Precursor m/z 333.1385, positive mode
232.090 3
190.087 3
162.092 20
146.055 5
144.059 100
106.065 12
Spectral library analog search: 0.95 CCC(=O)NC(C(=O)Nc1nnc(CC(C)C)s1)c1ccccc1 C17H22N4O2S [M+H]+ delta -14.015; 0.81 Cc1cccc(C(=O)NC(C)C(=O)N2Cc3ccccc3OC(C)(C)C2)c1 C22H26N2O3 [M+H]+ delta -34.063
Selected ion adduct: [M+H]+
Identify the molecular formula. C16H20N4O2S
Which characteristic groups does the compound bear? amide, benzene ring
Give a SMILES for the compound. CCC(=O)NC(C(=O)Nc1nnc(C(C)C)s1)c1ccccc1
Which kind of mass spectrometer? Bruker timsTOF Pro 2
Collision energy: 20 eV
Collision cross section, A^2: 183.4
